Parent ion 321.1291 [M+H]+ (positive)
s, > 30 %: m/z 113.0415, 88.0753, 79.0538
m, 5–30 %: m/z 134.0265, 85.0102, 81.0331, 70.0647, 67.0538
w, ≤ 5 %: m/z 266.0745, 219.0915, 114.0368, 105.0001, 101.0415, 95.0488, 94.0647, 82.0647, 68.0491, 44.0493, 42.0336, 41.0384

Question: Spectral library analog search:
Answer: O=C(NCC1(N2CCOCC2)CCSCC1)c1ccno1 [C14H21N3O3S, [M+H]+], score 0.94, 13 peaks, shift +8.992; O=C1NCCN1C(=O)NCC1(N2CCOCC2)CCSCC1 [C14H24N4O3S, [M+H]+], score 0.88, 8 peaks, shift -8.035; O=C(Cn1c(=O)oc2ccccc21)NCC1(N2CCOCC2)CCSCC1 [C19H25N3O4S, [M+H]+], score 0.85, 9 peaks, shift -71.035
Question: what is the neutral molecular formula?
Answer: C13H24N2O3S2
Question: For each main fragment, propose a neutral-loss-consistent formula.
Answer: 113.0415 C6H9S+, 88.0753 C4H10NO+, 85.0102 C4H5S+, 81.0331 C5H5O+, 70.0647 C4H8N+
Question: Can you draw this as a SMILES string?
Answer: O=S(=O)(NCC1(N2CCOCC2)CCSCC1)C1CC1
Question: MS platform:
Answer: Orbitrap ID-X
Question: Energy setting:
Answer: NCE 60%
